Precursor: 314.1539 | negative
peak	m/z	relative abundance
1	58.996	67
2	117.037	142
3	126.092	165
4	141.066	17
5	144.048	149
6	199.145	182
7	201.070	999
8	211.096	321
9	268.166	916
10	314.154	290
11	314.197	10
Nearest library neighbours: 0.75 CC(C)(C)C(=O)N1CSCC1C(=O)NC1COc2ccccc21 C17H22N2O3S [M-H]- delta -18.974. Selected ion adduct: [M-H]-. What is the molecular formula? C14H25N3O3S. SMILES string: CC(=O)NCCCNC(=O)C1CSCN1C(=O)C(C)(C)C. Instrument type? Orbitrap ID-X. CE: NCE 20%.
